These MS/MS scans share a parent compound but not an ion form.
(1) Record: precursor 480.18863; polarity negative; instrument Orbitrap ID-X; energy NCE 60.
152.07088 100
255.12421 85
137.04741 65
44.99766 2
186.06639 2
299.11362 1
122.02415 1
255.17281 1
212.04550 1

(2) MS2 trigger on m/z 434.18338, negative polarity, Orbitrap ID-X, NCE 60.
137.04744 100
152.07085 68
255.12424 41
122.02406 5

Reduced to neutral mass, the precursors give 435.1904 from 480.18863 as [M+HCOO]-; 435.1907 from 434.18338 as [M-H]-.
{"formula": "C23H25N5O4", "smiles": "COc1cc(NC(=O)Nc2cccc(-c3ccc(N4CCOCC4)nn3)c2)cc(OC)c1", "name": "3-(3,5-DIMETHOXYPHENYL)-1-{3-[6-(MORPHOLIN-4-YL)PYRIDAZIN-3-YL]PHENYL}UREA"}
